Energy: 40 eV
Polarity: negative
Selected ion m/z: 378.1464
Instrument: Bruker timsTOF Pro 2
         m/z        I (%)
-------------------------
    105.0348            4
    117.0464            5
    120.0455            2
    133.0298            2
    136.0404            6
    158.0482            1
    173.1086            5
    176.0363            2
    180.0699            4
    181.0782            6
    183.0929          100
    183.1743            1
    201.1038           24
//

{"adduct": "[M-H]-", "neutral_mass": "379.1532", "candidate_formulas": "C21H21N3O4 (+1.2 ppm), C14H18F5N7 (-1.9 ppm), C14H26N3O7P (+7.5 ppm); 94 CHNOPSFCl formulas within 10 ppm", "formula": "C21H21N3O4", "smiles": "NC(=O)c1ccccc1OCC(=O)N1c2ccccc2NC(=O)C12CCCC2"}
